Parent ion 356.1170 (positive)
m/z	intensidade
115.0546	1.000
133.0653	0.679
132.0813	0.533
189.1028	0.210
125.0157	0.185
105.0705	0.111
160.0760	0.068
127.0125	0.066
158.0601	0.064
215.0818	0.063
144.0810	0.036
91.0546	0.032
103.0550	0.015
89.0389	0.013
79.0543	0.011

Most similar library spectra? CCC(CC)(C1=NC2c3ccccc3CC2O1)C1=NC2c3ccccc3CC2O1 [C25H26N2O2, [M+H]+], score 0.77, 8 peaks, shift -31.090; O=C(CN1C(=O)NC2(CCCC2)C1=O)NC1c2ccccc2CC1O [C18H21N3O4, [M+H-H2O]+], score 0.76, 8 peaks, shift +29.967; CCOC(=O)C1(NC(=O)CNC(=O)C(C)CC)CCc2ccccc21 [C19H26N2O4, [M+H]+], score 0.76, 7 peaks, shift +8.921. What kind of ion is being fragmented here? [M+H-H2O]+. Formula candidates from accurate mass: C19H20ClN3O3 (+2.6 ppm), C19H20ClF4N (-4.7 ppm), C17H24FNO3S2 (+5.7 ppm), C22H16FN3O2 (-6.3 ppm), C13H27NO7S2 (-7.0 ppm); 103 CHNOPSFCl formulas within 10 ppm. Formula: C19H20ClN3O3. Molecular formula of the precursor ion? C19H19ClN3O2+. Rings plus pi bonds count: 11. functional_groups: amide, alcohol, urea, benzene ring, aryl chloride. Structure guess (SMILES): O=C(CNC(=O)NCc1ccc(Cl)cc1)NC1c2ccccc2CC1O. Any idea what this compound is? 2-({[(4-chlorophenyl)methyl]carbamoyl}amino)-N-(2-hydroxy-2,3-dihydro-1H-inden-1-yl)acetamide. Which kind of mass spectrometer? Bruker timsTOF Pro 2. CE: 40 eV. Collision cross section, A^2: 182.5.
